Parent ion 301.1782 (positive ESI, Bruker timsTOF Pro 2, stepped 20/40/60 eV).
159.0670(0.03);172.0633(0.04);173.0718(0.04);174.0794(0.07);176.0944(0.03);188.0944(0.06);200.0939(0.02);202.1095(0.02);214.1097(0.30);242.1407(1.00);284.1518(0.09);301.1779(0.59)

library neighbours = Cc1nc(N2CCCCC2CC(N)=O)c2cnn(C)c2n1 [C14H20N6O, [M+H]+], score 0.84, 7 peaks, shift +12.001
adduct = [M+H]+
formula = C15H20N6O
precursor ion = C15H21N6O+
groups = amide; piperidine; imidazole; pyrimidine
smiles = NC(=O)CC1CCCCN1c1ncnc2c1ncn2C1CC1
name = 2-[1-(9-cyclopropyl-9H-purin-6-yl)piperidin-2-yl]acetamide
